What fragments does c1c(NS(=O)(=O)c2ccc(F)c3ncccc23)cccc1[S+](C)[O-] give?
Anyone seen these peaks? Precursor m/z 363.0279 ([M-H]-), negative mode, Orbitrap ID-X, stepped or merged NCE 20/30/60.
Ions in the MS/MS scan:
348.0043  100 C15H9FN2O3S2-, 363.0276  42 C16H12FN2O3S2-, 235.0669  24, 146.0405  16 C9H5FN-, 210.0023  15, 139.0091  10 C6H5NOS-, 257.0312  8, 251.0618  7,
300.0367  6 C15H9FN2O2S-, 267.0391  6, 138.0013  5 C6H4NOS-, 162.0349  4
